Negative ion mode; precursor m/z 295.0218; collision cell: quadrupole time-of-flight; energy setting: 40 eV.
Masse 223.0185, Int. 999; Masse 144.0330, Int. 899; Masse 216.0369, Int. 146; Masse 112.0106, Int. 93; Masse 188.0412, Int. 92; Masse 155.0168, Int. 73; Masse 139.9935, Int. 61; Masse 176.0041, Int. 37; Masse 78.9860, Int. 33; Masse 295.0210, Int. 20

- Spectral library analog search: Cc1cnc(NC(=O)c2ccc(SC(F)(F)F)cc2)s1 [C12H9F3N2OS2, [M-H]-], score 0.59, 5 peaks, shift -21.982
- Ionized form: [M-H]-
- Neutral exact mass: 296.0289
- Assigned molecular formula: C12H12N2O3S2
- Predicted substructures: amide, sulfone, benzene ring, thiazole
- What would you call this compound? 4-methanesulfonyl-N-(5-methyl-1,3-thiazol-2-yl)benzamide
- Elucidated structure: Cc1cnc(NC(=O)c2ccc(S(C)(=O)=O)cc2)s1
